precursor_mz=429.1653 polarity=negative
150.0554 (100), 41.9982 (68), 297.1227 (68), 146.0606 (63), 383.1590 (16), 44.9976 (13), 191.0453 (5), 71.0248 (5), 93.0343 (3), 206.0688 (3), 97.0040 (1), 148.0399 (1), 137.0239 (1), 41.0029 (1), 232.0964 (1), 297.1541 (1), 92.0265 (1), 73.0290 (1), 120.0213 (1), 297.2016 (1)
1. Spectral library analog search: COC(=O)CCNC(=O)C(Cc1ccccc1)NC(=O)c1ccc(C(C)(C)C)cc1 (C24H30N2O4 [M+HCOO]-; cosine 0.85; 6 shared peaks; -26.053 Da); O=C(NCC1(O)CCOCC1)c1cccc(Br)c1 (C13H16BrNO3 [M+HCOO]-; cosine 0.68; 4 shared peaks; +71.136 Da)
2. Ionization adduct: [M+HCOO]-
3. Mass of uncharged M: 384.1685
4. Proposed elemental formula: C21H24N2O5
5. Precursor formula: C22H25N2O7-
6. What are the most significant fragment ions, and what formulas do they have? 383.1590 C21H23N2O5-, 297.1227 C17H17N2O3-, 150.0554 C8H8NO2-, 146.0606 C9H8NO-, 93.0343 C6H5O-, 44.9976 CHO2-, 41.9982 CNO-
7. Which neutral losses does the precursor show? CH2O2 (formic acid from the adduct) to 383.1590
8. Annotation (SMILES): COC(=O)CCNC(=O)C(Cc1ccccc1)NC(=O)c1ccc(OC)cc1
9. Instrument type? Orbitrap ID-X, MSn scans merged into one pseudo-MS2
10. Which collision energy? merged NCE 15/20/40/60
